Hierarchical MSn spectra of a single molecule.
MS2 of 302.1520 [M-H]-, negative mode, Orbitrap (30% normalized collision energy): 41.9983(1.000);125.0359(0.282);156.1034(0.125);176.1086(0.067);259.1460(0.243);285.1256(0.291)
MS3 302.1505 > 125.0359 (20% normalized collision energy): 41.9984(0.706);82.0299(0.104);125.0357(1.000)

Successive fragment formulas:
C16H20N3O3- -(C11H15NO)-> C5H5N2O2-
1. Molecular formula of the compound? C16H21N3O3
2. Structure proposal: NC(=O)NC1(C(=O)N2CCC(c3ccc(O)cc3)CC2)CC1
